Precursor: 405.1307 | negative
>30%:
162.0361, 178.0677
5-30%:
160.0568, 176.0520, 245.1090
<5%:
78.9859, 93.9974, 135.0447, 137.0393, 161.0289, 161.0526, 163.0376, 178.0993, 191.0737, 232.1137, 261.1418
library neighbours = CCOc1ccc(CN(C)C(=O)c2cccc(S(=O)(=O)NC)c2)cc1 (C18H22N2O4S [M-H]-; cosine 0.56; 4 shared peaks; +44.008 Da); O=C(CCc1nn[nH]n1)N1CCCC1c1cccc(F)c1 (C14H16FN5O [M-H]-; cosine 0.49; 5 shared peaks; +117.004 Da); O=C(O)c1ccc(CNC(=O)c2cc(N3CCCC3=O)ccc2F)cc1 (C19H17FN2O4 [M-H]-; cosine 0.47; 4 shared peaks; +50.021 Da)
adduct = [M+HCOO]-
candidate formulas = C14H16F4N6O (+0.9 ppm), C16H22F2N2O3S (+1.6 ppm), C13H22Cl2N8 (-5.4 ppm), C17H23F2O4P (+6.4 ppm), C12H25ClN2O8 (+7.1 ppm); 96 CHNOPSFCl formulas within 10 ppm
formula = C16H22F2N2O3S
fragments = 245.1090 C14H14FN2O-, 178.0677 C10H9FNO-, 176.0520 C10H7FNO-, 162.0361 C9H5FNO-, 160.0568 C10H7FN-
smiles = CC(CC(=O)NC1CCCN(S(C)(=O)=O)C1)c1ccc(F)cc1F
instrument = Bruker timsTOF Pro 2
collision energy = 60 eV
ccs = 189.7
